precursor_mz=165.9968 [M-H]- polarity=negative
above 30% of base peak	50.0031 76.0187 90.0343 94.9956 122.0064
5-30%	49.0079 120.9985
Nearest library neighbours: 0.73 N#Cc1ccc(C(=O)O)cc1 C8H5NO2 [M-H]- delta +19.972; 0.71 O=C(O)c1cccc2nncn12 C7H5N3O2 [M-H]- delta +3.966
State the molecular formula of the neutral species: C7H5NO2S
Major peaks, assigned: 122.0064 C6H4NS-; 120.9985 C6H3NS-; 94.9956 C5H3S-
Which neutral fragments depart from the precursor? CO2 (carbon dioxide) to 122.0064
What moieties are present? carboxylic acid, nitrile, thiophene
Resolved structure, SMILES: N#CCc1ccsc1C(=O)O
Which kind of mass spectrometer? Orbitrap ID-X
Energy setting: NCE 60
